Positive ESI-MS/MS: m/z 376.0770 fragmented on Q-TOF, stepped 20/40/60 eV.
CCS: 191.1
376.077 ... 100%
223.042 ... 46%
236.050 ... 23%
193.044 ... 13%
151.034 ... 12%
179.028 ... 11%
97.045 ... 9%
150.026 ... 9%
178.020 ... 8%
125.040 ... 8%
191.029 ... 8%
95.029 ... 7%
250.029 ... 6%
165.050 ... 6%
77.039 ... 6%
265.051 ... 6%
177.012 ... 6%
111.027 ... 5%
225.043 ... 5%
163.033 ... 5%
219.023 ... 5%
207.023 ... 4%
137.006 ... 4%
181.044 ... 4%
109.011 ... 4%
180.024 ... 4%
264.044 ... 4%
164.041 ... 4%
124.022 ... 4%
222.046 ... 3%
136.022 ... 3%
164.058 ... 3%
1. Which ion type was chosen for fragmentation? [M+H]+
2. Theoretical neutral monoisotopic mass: 375.0689
3. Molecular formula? C17H14FN3O4S
4. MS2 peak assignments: 264.044 C11H10N3O3S+, 125.040 C7H6FO+, 97.045 C6H6F+, 95.029 C6H4F+, 77.039 C6H5+
5. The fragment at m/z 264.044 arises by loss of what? C6H5FO
6. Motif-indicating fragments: 77.039 = phenyl
7. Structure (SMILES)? Cc1oc(C(N)=O)cc1-c1csc(NC(=O)COc2ccccc2F)n1
